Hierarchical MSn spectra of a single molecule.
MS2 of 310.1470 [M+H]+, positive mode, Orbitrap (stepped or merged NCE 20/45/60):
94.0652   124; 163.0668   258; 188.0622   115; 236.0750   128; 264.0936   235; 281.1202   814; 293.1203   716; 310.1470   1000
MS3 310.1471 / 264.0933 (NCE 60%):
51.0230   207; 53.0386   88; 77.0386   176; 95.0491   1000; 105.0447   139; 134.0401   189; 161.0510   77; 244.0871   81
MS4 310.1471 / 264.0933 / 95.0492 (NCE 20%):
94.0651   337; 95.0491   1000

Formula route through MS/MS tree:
C17H17FN5+, minus CH6N2 gives C16H11FN3+
Q: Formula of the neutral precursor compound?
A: C17H16FN5
Q: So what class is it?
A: Phenylmethylamines
Q: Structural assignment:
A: c1cccc(Nc2nc(Nc3ccc(CN)cc3)ncc2F)c1
